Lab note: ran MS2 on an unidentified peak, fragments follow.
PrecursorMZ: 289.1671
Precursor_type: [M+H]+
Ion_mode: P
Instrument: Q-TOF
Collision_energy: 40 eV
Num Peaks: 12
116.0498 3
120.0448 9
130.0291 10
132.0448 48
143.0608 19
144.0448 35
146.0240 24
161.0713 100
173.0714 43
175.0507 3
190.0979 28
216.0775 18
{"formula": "C15H20N4O2", "groups": "urea, benzene ring, pyrimidine", "smiles": "Cn1c(CNC(=O)NC(C)(C)C)nc2ccccc2c1=O"}
